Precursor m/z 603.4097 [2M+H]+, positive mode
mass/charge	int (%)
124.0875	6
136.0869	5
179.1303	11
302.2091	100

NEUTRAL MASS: 301.2015
FORMULA: C15H23N7
FRAGMENTS: 302.2091 C15H24N7+, 179.1303 C9H15N4+, 136.0869 C7H10N3+, 124.0875 C6H10N3+
RDBE: 8
GROUPS: secondary amine
SMILES: CCc1nc2n(n1)CC(NCc1nnc(C3CC3)n1C)CC2
INSTRUMENT: Bruker timsTOF Pro 2
COLLISION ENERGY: stepped 20/40/60 eV
CCS: 234.2
